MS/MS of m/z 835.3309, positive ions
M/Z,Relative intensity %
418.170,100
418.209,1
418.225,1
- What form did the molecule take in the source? [2M+H]+
- Neutral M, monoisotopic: 417.1623
- Which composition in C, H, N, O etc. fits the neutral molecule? C23H23N5OS
- Precursor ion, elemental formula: C46H47N10O2S2+
- Assign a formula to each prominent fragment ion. 418.170 C23H24N5OS+
- MS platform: Bruker timsTOF Pro 2
- Which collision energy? 20 eV
- Collision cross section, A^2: 291.2
